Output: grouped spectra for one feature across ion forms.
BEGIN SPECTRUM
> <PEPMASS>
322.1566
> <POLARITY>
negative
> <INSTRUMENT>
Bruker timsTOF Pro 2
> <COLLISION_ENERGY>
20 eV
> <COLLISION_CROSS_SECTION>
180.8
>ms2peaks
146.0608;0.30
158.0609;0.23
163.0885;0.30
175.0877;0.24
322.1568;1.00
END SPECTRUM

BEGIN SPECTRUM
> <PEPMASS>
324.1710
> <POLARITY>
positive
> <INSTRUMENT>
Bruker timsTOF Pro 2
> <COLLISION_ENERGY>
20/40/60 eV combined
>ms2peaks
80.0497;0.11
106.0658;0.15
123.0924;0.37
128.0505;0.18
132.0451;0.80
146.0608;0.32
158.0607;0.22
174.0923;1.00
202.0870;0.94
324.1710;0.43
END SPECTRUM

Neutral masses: 323.1639 from 322.1566 as [M-H]-, 323.1637 from 324.1710 as [M+H]+.
- Anyone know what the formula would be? C19H21N3O2
- Fragmentation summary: from the [M-H]- precursor, 175.0877 C10H11N2O-, 163.0885 C9H11N2O-, 158.0609 C10H8NO-, 146.0608 C9H8NO-
- Structure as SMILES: CC(NC(=O)CCC1Cc2ccccc2NC1=O)c1ccncc1
